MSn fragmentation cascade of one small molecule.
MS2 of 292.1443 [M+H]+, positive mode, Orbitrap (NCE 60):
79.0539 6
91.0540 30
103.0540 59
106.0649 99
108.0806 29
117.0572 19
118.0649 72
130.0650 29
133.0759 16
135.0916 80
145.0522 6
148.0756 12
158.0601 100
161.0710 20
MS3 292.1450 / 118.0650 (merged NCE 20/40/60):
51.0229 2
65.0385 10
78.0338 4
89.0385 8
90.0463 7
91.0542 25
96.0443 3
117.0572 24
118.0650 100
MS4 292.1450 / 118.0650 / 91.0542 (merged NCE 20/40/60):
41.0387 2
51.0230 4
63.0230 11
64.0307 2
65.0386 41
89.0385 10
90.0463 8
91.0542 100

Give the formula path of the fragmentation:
C18H18N3O+, minus C10H10N2O gives C8H8N+, minus CHN gives C7H7+
- Composition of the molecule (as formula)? C18H17N3O
- Write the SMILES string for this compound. Cc1cccc2cc(C(=O)N3CCc4ncccc4C3)[nH]c12
